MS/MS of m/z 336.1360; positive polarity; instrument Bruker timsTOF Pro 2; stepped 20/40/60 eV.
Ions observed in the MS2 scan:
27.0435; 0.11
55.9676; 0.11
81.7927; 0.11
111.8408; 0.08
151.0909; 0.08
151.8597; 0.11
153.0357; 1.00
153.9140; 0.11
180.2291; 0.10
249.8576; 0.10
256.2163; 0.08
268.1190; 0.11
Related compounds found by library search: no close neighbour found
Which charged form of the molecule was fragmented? [M+H]+
State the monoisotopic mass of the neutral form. 335.1281
Suggest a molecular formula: C16H18FN3O4
MS2 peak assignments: 153.0357 C8H6FO2+
Annotation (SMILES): COc1cccc(C(=O)NCC2CCOC2c2nc(C)no2)c1F
